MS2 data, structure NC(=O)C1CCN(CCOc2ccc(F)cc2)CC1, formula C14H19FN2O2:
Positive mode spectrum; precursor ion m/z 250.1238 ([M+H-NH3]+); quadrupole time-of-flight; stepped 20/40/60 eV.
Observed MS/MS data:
250.124	999	C14H17FNO2+
222.129	85	C13H17FNO+
138.092	182	C8H12NO+
111.104	53	C7H13N+
110.097	57	C7H12N+
110.060	59	C6H8NO+
109.044	68	C7H6F+
96.081	164	C6H10N+
95.029	56	C6H4F+
82.065	137	C5H8N+
80.050	65	C5H6N+
68.049	46	C4H6N+
Collision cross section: 156.3
